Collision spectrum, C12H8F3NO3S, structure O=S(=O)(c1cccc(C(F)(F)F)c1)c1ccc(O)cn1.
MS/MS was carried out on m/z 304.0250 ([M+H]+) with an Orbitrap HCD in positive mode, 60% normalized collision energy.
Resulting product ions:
44.0129 5
51.0226 3
53.0019 3
54.0335 2
62.0181 3
76.0177 4
83.0361 32
94.0283 13
111.0310 18
112.0388 100
115.0008 4
164.9976 8
192.9926 5
